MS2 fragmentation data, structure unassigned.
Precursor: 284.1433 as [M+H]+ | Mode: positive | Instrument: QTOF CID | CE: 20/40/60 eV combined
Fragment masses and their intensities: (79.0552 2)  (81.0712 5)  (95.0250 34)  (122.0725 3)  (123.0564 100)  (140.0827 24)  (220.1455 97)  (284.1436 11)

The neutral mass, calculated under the [M+H]+ assumption, is 284.1433 - 1.0073 = 283.1360 Da.
20 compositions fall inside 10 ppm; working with C13H21N3O2S (+2.0 ppm; RDBE 5).
Fragment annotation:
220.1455 C12H18N3O+, loss of CH4OS
140.0827 C6H10N3O+, loss of C7H12OS
123.0564 C6H7N2O+, loss of C7H15NOS
95.0250 C4H3N2O+, loss of C9H19NOS
81.0712 C6H9+, loss of C7H13N3O2S
Matched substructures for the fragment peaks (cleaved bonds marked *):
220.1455 *C1CCCC(NC(=O)c2ccn(CC)n2)C1
140.0827 *NC(=O)c1ccn(CC)n1
123.0564 *C(=O)c1ccn(CC)n1
95.0250 *C(=O)c1ccn(*)n1
The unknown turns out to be 1-ethyl-N-(3-methanesulfinylcyclohexyl)-1H-pyrazole-3-carboxamide; its formula is C13H21N3O2S and its SMILES is CCn1ccc(C(=O)NC2CCCC(S(C)=O)C2)n1.
